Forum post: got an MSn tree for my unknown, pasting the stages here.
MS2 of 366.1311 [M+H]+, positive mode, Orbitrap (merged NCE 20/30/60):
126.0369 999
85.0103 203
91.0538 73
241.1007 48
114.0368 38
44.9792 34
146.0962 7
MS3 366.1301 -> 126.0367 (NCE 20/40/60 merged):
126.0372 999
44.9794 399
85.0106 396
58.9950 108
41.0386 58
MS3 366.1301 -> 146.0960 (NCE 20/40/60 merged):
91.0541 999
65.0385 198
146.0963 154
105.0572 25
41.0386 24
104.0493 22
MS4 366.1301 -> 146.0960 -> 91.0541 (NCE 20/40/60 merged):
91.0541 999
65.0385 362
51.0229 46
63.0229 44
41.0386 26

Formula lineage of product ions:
C17H24N3O2S2+ -(C11H16N2O2S)-> C6H8NS+
Formula:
C17H23N3O2S2
Write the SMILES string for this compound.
Cc1nc(C)c(CN(C)C2CN(S(=O)(=O)Cc3ccccc3)C2)s1
Record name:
N-[(2,4-dimethyl-1,3-thiazol-5-yl)methyl]-N-methyl-1-phenylmethanesulfonylazetidin-3-amine
